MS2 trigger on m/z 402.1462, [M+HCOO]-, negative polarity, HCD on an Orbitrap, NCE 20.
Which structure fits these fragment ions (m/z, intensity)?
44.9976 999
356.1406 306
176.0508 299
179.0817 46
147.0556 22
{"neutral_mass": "357.1489", "candidate_formulas": "C15H24F4NO2P (-0.2 ppm), C19H20FN3O3 (-2.4 ppm), C12H25FN3O6P (+4.2 ppm); 36 CHNOPSFCl formulas within 5 ppm", "formula": "C19H20FN3O3", "rdbe": "11", "groups": "lactam, methoxy, urea, benzene ring, aryl fluoride", "smiles": "COc1ccccc1CNC(=O)NC1CC(=O)N(c2cccc(F)c2)C1"}
